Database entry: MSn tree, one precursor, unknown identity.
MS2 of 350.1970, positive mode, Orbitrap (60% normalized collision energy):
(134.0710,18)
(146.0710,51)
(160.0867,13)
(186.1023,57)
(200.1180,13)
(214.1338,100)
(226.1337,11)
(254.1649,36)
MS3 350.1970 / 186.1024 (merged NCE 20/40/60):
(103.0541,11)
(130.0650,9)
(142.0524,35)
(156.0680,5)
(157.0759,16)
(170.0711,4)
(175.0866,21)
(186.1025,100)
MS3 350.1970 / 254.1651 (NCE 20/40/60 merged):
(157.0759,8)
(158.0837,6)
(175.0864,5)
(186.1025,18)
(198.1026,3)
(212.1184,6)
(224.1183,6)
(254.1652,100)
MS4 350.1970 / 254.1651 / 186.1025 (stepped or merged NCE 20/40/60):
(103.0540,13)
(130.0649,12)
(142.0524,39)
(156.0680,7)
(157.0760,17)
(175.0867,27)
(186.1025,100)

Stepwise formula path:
C20H24N5O+, minus C9H12N2O gives C11H12N3+
- Name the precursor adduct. [M+H]+
- Best-fit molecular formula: C20H23N5O
- Structure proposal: c1ccc2[nH]c(N3CCC(COc4ccc(C5CC5)nn4)CC3)nc2c1
